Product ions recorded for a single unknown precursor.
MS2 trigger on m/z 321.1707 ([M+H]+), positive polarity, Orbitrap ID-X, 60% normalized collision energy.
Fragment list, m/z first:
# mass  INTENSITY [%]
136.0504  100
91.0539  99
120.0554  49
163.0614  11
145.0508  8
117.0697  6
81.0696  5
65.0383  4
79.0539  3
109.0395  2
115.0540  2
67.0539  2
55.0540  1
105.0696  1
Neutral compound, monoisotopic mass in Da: 320.1637
Elemental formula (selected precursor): C19H21N4O+
Assign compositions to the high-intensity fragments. 163.0614 C7H7N4O+, 120.0554 C6H6N3+, 91.0539 C7H7+
Can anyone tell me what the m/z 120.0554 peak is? C6H6N3+
Assign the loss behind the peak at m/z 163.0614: C12H14
Any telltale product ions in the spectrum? 91.0539 = benzyl/tropylium
Formula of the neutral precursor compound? C19H20N4O
Note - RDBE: 12
Can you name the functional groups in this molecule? amide, benzene ring, imidazole
Deduced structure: O=C(NCC1(Cc2ccccc2)CCC1)c1nccn2ccnc12
